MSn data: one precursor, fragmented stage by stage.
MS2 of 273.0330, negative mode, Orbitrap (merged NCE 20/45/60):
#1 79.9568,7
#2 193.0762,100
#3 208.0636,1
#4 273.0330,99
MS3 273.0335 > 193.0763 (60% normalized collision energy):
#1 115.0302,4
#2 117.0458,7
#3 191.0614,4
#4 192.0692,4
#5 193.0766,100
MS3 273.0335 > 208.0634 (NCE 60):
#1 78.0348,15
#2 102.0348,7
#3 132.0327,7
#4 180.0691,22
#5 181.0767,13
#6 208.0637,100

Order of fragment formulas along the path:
C13H9N2O3S- -(O3S)-> C13H9N2-
How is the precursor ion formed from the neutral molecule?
[M-H]-
Provide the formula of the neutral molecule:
C13H10N2O3S
What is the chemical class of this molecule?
Benzimidazoles / Phenylbenzimidazoles
What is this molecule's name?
Ensulizole
Report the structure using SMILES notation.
O=S(=O)(O)c1ccc2nc(-c3ccccc3)[nH]c2c1
